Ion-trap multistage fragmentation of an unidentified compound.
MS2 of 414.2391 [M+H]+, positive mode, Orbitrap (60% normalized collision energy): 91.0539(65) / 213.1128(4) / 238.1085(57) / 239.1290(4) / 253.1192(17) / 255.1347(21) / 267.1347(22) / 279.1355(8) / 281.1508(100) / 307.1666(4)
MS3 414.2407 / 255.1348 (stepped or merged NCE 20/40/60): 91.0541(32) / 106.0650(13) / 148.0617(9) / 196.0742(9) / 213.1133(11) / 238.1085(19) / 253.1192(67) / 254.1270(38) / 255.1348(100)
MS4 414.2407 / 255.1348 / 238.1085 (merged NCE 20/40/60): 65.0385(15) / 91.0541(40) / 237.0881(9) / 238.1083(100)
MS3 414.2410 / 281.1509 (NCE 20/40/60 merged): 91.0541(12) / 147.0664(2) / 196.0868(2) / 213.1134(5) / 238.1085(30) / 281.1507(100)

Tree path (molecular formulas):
C24H28N7+, minus C11H13N gives C13H15N6+, minus H3N gives C13H12N5+
C24H28N7+, minus C9H11N gives C15H17N6+
Formula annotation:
C24H27N7
Elucidated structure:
c1ccc(CN2CCN(c3nc(Nc4ccc(C)cc4)c4cnn(C)c4n3)CC2)cc1
